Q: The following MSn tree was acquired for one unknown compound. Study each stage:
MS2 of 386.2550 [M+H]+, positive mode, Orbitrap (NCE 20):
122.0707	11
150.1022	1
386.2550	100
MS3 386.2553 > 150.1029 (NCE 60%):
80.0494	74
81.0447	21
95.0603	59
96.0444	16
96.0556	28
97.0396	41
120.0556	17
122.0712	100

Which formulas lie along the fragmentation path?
C21H32N5O2+ -(C13H20N2O2)-> C8H12N3+
1. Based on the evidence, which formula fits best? C21H31N5O2
2. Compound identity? buspirone
3. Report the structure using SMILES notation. O=C1CC2(CCCC2)CC(=O)N1CCCCN1CCN(c2ncccn2)CC1
